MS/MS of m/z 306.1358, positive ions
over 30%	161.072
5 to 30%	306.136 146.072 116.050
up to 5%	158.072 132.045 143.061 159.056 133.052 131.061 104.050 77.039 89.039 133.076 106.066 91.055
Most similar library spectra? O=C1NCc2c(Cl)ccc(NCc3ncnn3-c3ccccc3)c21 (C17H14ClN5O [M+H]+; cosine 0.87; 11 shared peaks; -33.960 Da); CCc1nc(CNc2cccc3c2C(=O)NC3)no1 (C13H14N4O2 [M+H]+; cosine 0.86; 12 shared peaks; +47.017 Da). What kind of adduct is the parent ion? [M+H]+. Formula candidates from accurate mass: C14H16FN5O2 (-0.9 ppm), C17H15N5O (+2.8 ppm), C11H17F2N5O3 (-4.7 ppm), C8H21ClFN5O4 (+6.3 ppm), C8H18F3N5O4 (-8.4 ppm); 28 CHNOPSFCl formulas within 10 ppm. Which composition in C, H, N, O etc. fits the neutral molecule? C17H15N5O. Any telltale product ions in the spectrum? 77.039 = phenyl. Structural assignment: O=C1NCc2cccc(NCc3ncnn3-c3ccccc3)c21. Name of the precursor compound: 7-{[(1-phenyl-1H-1,2,4-triazol-5-yl)methyl]amino}-2,3-dihydro-1H-isoindol-1-one. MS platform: Bruker timsTOF Pro 2. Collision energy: 20/40/60 eV combined. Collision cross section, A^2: 169.7.
